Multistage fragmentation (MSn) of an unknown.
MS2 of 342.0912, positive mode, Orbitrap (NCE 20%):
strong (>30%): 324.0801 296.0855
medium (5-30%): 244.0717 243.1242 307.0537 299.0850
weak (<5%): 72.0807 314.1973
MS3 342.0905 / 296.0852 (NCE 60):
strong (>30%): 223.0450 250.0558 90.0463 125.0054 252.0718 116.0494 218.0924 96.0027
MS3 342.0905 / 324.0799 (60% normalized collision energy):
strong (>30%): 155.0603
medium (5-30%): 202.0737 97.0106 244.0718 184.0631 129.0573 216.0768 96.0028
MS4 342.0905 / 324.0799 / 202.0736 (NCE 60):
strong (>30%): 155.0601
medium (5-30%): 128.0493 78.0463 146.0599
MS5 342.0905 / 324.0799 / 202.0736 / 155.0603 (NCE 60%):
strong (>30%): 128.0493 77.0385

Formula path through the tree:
C17H16N3O3S+, minus CH2O2 gives C16H14N3OS+
C17H16N3O3S+, minus H2O gives C17H14N3O2S+, minus C6H4NS gives C11H10N2O2+, minus CH3O2 gives C10H7N2+
1. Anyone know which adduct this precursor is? [M+H]+
2. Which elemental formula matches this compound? C17H15N3O3S
3. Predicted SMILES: c1(C(=O)O)ccn(-c2cccc(CNC(=O)Cc3cccs3)c2)n1
